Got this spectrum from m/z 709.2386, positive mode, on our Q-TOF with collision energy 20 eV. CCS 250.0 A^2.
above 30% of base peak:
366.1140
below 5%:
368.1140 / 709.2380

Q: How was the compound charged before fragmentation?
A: [2M+Na]+
Q: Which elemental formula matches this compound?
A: C19H21NO3S
